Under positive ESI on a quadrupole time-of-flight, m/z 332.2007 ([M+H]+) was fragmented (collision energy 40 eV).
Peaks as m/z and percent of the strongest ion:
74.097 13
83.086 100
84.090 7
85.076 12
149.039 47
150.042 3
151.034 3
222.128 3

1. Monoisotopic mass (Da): 331.1930
2. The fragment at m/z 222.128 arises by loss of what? C7H10O
3. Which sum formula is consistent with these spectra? C15H29N3O3S
4. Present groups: amide; sulfonamide; piperazine
5. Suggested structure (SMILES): CCN(CC)S(=O)(=O)N1CCN(C(=O)C2CCCCC2)CC1
